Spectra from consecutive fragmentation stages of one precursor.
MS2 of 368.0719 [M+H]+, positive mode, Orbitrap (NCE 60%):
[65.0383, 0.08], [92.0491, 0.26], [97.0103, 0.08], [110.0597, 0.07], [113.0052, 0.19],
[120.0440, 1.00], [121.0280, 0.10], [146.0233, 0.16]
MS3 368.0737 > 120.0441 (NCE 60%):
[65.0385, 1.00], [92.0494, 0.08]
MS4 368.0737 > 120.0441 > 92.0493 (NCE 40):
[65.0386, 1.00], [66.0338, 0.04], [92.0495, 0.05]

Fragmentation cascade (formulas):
C15H18N3O4S2+ -(C8H12N2O3S2)-> C7H6NO+ -(CO)-> C6H6N+
Question: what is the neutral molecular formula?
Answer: C15H17N3O4S2
Question: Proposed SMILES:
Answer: CCNC(=O)c1ccc(NC(=O)Cc2ccc(S(N)(=O)=O)s2)cc1
